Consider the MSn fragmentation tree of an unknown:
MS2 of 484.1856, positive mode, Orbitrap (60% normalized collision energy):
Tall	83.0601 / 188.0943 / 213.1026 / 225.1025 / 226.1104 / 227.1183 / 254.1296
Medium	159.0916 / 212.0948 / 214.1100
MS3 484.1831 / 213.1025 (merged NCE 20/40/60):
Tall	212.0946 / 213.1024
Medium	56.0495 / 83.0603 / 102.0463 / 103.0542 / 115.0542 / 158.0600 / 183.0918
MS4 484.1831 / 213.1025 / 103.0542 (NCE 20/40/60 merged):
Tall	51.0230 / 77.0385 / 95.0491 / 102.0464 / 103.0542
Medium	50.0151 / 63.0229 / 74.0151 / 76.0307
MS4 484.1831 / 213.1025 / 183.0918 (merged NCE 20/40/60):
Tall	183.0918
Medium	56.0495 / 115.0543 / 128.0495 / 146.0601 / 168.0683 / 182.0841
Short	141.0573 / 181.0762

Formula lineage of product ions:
C26H25F3N3O3+, minus C13H12F3NO2 gives C13H13N2O+, minus C5H6N2O gives C8H7+
C26H25F3N3O3+, minus C13H12F3NO2 gives C13H13N2O+, minus CH2O gives C12H11N2+
1. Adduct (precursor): [M+H]+
2. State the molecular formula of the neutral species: C26H24F3N3O3
3. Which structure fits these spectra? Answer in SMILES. COc1cc(C=C2CCC3COCC(c4cc(F)c(F)c(F)c4)N3C2=O)ccc1-n1cnc(C)c1
4. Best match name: gamma-Secretase Modulators
